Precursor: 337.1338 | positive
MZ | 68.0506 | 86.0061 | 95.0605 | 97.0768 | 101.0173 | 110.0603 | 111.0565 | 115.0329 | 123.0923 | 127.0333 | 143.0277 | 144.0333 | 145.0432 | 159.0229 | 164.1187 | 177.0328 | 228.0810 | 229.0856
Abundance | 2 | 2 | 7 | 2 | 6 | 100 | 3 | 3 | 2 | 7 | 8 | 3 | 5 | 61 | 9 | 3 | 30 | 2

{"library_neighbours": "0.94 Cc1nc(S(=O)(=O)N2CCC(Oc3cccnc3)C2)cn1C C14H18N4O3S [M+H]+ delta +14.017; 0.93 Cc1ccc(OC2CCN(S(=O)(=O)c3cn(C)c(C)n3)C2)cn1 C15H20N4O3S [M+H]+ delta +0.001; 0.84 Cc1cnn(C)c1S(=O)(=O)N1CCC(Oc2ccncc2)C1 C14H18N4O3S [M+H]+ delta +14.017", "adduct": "[M+H]+", "formula": "C15H20N4O3S", "precursor_ion": "C15H21N4O3S+", "rdbe": "8", "smiles": "Cc1ncccc1OC1CCN(S(=O)(=O)c2cn(C)c(C)n2)C1", "instrument": "Bruker timsTOF Pro 2", "collision_energy": "40 eV", "ccs": "176.8"}
